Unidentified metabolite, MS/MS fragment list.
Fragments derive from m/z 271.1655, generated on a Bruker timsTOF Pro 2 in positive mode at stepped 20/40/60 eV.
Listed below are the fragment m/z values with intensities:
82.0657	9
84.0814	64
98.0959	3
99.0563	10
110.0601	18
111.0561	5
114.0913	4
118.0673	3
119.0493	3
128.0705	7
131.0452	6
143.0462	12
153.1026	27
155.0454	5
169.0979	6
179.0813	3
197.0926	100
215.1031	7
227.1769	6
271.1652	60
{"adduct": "[M+H]+", "neutral_mass": "270.1580", "precursor_ion": "C13H23N2O4+", "formula": "C13H22N2O4", "rdbe": "4", "groups": "amide, carbamate, piperidine", "smiles": "CC(C)COC1CCN(C(=O)C2COC(=O)N2)CC1"}
